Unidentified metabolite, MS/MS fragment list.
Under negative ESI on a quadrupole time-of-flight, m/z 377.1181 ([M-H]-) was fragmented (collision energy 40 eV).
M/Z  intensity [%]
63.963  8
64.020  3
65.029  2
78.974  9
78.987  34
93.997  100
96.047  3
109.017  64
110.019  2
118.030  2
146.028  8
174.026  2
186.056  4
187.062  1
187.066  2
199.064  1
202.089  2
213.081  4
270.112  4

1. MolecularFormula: C18H22N2O5S
2. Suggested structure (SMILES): O=C(NC(c1ccc(OC)cc1)C1CC1)c1ccc(CNS(C)(=O)=O)o1
